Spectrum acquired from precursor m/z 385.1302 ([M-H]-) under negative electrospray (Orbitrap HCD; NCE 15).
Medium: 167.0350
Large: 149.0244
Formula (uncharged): C21H22O7. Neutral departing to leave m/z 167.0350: C13H14O3. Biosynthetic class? Polyketides / Chromanes / Azaphilones. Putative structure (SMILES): CC=CC1=CC2=CC(=O)C(C)(O)C(OC(=O)c3c(C)cc(O)cc3O)C2CO1. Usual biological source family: Trichocomaceae.
